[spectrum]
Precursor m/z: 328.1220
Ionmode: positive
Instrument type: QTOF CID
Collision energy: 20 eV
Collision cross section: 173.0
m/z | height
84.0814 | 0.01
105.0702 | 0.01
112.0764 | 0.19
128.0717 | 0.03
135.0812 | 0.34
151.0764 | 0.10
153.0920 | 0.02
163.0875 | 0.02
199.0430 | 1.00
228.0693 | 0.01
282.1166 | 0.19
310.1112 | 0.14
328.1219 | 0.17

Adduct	[M+H]+
Formula	C15H21NO5S
Name	1-(4-methoxy-2,5-dimethylbenzenesulfonyl)piperidine-4-carboxylic acid
Smiles	COc1cc(C)c(S(=O)(=O)N2CCC(C(=O)O)CC2)cc1C
